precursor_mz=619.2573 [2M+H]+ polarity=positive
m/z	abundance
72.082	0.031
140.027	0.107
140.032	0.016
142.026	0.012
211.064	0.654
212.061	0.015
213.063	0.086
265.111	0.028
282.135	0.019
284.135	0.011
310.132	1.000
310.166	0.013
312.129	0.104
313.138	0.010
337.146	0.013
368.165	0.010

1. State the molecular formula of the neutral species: C15H20ClN3O2
2. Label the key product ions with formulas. 310.132 C15H21ClN3O2+; 211.064 C10H12ClN2O+; 140.027 C7H7ClN+
3. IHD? 7
4. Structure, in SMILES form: N(C(=O)C(N)C(C)C)C1CCN(c2ccccc2Cl)C1=O
5. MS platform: Bruker timsTOF Pro 2
6. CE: stepped 20/40/60 eV
7. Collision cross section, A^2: 235.5
